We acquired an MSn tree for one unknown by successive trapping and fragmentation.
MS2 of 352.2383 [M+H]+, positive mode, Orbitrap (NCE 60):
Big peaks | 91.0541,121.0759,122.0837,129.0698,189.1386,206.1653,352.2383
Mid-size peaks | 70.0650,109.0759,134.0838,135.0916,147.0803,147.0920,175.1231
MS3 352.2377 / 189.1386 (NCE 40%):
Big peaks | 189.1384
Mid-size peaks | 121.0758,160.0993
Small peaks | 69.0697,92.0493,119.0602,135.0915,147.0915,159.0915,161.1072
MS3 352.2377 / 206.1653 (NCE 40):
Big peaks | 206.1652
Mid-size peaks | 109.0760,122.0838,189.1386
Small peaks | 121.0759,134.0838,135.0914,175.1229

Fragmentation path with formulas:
C22H30N3O+, minus C10H13NO gives C12H17N2+
C22H30N3O+, minus C10H10O gives C12H20N3+
1. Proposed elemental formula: C22H29N3O
2. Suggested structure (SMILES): Cc1cc(N2CCC(CNC(=O)CCCc3ccccc3)CC2)ccn1
